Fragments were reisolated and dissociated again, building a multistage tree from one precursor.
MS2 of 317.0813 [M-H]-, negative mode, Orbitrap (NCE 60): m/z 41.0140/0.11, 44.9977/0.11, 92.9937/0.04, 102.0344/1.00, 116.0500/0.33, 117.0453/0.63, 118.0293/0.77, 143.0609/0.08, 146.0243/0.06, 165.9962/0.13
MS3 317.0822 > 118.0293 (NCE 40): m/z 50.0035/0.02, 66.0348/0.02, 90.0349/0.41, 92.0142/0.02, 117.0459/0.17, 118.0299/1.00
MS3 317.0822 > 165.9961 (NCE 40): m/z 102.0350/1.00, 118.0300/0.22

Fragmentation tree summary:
C13H13N6O2S- -(C6H9N5)-> C7H4NO2S-
- Neutral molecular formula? C13H14N6O2S
- Write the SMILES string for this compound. N#Cc1ccc(S(=O)(=O)NC2CCc3nnnn3CC2)cc1
